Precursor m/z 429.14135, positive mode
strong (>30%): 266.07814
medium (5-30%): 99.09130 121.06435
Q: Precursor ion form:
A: [M+H]+
Q: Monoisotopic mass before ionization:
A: 428.1341
Q: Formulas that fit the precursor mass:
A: C21H24N4O2S2 (0.0 ppm), C23H25ClN2O2S (+3.6 ppm), C14H21N8O6P (+4.5 ppm); 119 CHNOPSFCl formulas within 5 ppm
Q: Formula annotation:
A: C21H24N4O2S2
Q: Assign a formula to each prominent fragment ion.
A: 266.07814 C12H16N3S2+; 121.06435 C8H9O+; 99.09130 C5H11N2+
Q: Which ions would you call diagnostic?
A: 121.06435 = methoxybenzyl
Q: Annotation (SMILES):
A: COc1ccc(CNC(=O)N2CCN(Cc3nc(-c4cccs4)cs3)CC2)cc1
Q: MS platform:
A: Orbitrap ID-X
Q: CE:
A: NCE 20
